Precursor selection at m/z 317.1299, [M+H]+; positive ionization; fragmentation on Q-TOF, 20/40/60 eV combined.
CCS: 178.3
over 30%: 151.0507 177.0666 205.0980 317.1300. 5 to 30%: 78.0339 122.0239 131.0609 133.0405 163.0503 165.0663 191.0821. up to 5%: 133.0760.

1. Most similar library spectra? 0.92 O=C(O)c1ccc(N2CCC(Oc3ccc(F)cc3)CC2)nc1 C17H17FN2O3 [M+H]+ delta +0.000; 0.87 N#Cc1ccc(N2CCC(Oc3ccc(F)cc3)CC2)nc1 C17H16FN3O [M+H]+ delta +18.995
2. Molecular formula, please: C17H17FN2O3
3. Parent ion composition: C17H18FN2O3+
4. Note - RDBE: 10
5. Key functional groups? carboxylic acid; benzene ring; pyridine; piperidine; aryl fluoride
6. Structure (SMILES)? O=C(O)c1ccc(N2CCC(Oc3cccc(F)c3)CC2)nc1
